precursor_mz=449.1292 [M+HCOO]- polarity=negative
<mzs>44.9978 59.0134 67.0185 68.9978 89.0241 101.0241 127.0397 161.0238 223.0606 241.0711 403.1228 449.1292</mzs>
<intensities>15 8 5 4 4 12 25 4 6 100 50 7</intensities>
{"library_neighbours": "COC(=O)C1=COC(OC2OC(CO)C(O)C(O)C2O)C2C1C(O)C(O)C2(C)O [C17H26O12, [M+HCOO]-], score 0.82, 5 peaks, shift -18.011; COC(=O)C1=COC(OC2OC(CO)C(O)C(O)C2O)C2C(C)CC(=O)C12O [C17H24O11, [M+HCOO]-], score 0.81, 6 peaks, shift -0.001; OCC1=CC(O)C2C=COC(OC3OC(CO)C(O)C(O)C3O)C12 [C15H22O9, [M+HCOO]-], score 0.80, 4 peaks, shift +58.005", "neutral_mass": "404.1319", "candidate_formulas": "C17H24O11 (-2.1 ppm), C14H24F3N2O6P (-3.5 ppm), C15H23F3O9 (+3.9 ppm); 84 CHNOPSFCl formulas within 5 ppm", "formula": "C17H24O11", "precursor_ion": "C18H25O13-", "class": "Lipids and lipid-like molecules > Prenol lipids > Terpene glycosides", "smiles": "C1(OC2OC(CO)C(O)C(O)C2O)OC=C(C(=O)OC)C2C=CC(O)(CO)C12", "name": "Gardenoside", "main_family": "Rubiaceae", "instrument": "Orbitrap ID-X", "collision_energy": "stepped or merged NCE 15/20/60"}
